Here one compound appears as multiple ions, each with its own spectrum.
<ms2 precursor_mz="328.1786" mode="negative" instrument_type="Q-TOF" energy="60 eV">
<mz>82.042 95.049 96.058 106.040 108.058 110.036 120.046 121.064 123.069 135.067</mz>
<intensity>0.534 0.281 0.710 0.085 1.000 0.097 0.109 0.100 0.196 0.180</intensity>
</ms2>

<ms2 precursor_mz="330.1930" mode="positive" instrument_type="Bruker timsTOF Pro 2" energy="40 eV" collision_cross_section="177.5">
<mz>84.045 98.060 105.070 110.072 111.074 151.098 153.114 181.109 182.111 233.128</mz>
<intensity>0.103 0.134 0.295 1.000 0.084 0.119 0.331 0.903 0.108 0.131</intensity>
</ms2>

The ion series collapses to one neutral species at 329.1859 from 328.1786 as [M-H]-; 329.1857 from 330.1930 as [M+H]+.
Question: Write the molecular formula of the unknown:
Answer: C17H23N5O2
Question: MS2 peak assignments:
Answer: from the [M-H]- precursor, 135.067 C6H7N4-; 123.069 C5H7N4-; 108.058 C5H6N3-; 96.058 C4H6N3-; 82.042 C3H4N3-
Question: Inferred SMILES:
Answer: Cc1n[nH]c(C2CN(CC(=O)NCCc3ccccc3)CCO2)n1
